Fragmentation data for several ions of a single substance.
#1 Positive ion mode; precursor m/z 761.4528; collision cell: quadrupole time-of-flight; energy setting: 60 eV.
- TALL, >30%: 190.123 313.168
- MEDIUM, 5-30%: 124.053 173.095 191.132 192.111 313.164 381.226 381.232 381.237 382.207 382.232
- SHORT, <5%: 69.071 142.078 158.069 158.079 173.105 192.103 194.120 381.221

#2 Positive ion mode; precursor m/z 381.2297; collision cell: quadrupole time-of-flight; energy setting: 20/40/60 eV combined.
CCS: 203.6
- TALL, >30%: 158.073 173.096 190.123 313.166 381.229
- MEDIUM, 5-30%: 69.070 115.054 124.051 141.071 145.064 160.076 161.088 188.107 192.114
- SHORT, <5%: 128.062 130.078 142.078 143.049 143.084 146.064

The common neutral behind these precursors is 380.2228 from 761.4528 as [2M+H]+, 380.2224 from 381.2297 as [M+H]+.
Suggest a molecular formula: C22H28N4O2
Which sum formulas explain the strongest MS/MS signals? from the [M+H]+ precursor, 313.166 C17H21N4O2+, 190.123 C12H16NO+, 173.096 C12H13O+, 158.073 C9H8N3+, 124.051 C5H6N3O+
SMILES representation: COc1ccc2c(c1)C1(CC1)CN(C(=O)Nc1cc(C)n(C(C)C3CC3)n1)C2
